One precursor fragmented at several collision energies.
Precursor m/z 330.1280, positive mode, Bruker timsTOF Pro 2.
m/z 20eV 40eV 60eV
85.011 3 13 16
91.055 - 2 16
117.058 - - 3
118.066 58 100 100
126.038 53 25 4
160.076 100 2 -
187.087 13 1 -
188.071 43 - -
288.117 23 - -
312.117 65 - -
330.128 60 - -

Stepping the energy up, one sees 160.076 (C10H10NO+) lose its lead to 118.066 (C8H8N+).
Ion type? [M+H]+. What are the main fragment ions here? 312.117 C17H18N3OS+; 288.117 C15H18N3OS+; 188.071 C11H10NO2+; 187.087 C11H11N2O+; 160.076 C10H10NO+; 126.038 C6H8NS+; 118.066 C8H8N+; 91.055 C7H7+. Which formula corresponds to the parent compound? C17H19N3O2S. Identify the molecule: (2S)-1-acetyl-N-[(2,5-dimethyl-1,3-thiazol-4-yl)methyl]-2,3-dihydro-1H-indole-2-carboxamide. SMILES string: CC(=O)N1c2ccccc2CC1C(=O)NCc1nc(C)sc1C.
